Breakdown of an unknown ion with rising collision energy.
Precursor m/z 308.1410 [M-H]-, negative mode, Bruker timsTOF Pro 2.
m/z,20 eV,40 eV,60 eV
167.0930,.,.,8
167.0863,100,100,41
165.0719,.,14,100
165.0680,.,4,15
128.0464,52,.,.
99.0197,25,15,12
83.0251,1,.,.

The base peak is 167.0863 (C13H11-) when the collision energy is low and 165.0719 (C13H9-) when it is high.
{"formula": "C18H19N3O2", "smiles": "O=C1NCC(C(=O)NCC(c2ccccc2)c2ccccc2)N1", "name": "N-(2,2-diphenylethyl)-2-oxoimidazolidine-4-carboxamide"}
